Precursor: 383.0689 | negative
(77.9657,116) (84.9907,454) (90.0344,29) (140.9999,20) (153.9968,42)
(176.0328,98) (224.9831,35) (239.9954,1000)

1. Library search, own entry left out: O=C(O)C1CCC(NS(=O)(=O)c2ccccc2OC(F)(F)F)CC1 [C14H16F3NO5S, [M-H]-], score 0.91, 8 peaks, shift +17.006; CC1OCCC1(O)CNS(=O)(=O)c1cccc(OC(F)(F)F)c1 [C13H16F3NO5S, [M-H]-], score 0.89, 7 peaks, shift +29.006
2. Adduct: [M-H]-
3. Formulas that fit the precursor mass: C17H15F3N2O3S (+1.6 ppm), C10H22ClFN2O8S (-2.0 ppm), C12H16ClF3N6OS (+3.9 ppm); 198 CHNOPSFCl formulas within 10 ppm
4. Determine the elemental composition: C17H15F3N2O3S
5. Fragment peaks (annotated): 239.9954 C7H5F3NO3S-, 153.9968 C6H4NO2S-, 84.9907 CF3O-, 77.9657 NO2S-
6. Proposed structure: O=S(=O)(NCCc1c[nH]c2ccccc12)c1ccccc1OC(F)(F)F
7. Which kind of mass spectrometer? Bruker timsTOF Pro 2
8. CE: 40 eV
9. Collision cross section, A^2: 182.2
